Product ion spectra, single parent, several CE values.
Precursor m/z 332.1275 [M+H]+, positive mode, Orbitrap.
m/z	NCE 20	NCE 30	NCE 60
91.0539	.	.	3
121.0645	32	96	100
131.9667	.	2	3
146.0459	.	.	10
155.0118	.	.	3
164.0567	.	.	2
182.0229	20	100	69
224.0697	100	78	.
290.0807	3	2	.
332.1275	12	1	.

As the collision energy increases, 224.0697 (C9H11ClN5+) gives way to 121.0645 (C8H9O+) as the dominant ion.
Question: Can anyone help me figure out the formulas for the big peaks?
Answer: 224.0697 C9H11ClN5+, 182.0229 C6H5ClN5+, 146.0459 C6H4N5+, 121.0645 C8H9O+
Question: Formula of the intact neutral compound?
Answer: C16H18ClN5O
Question: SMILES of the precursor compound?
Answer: COc1ccc(CNc2nc(Cl)nc3c2ncn3C(C)C)cc1
